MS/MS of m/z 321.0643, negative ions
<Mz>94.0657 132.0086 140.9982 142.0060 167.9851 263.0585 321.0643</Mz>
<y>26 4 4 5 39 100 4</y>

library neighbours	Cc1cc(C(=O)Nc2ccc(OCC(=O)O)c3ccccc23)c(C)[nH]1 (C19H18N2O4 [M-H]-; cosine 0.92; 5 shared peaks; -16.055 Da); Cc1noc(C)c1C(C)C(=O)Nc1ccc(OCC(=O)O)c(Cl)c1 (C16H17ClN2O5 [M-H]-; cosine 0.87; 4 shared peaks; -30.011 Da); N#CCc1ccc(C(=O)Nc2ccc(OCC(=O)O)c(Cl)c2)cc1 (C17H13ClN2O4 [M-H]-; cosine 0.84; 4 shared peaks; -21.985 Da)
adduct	[M-H]-
candidate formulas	C10H20F2O5S2 (-1.4 ppm), C15H15ClN2O4 (-1.4 ppm), C9H16ClN6O3P (+1.8 ppm), C14H15FN4S2 (-2.0 ppm); 42 CHNOPSFCl formulas within 5 ppm
formula	C15H15ClN2O4
precursor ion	C15H14ClN2O4-
fragments	263.0585 C13H12ClN2O2-; 167.9851 C7H3ClNO2-; 142.0060 C6H5ClNO-; 132.0086 C7H2NO2-; 94.0657 C6H8N-
smiles	O=C(O)COc1ccc(NC(=O)c2cc(C)[nH]c2C)cc1Cl
instrument	Orbitrap ID-X
collision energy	stepped or merged NCE 20/30/60
